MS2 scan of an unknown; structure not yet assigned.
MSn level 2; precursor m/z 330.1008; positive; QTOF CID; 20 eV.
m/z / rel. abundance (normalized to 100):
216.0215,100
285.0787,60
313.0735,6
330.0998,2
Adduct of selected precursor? [M+H]+. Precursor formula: C17H17ClN3O2+. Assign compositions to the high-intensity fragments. 313.0735 C17H14ClN2O2+; 285.0787 C16H14ClN2O+; 216.0215 C12H7ClNO+. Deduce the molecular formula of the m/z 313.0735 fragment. C17H14ClN2O2+. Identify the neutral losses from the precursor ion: H3N (ammonia) to 313.0735; CH3NO (formamide (or NH3 + CO)) to 285.0787. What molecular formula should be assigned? C17H16ClN3O2. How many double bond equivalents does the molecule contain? 11. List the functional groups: amide, benzene ring, pyridine, pyrrolidine, aryl chloride. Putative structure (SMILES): N1(C(=O)c2cc(-c3ccccn3)ccc2Cl)CCCC1C(N)=O.
